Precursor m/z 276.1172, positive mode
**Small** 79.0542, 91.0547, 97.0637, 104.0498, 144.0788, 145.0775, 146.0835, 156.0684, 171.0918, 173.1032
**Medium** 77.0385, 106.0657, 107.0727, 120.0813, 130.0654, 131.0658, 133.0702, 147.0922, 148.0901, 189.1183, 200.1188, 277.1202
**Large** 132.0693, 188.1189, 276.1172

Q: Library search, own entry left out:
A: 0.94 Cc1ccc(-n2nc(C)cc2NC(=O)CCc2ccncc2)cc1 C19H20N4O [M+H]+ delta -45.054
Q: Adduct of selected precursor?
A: [M+H]+
Q: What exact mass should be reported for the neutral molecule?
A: 275.1092
Q: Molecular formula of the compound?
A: C14H17N3OS
Q: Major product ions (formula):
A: 200.1188 C12H14N3+; 188.1189 C11H14N3+; 77.0385 C6H5+
Q: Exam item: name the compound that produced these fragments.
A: N-[3-methyl-1-(4-methylphenyl)-1H-pyrazol-5-yl]-2-(methylsulfanyl)acetamide
Q: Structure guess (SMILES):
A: CSCC(=O)Nc1cc(C)nn1-c1ccc(C)cc1
Q: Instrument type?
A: Bruker timsTOF Pro 2
Q: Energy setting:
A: 20/40/60 eV combined
Q: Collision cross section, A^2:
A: 163.7
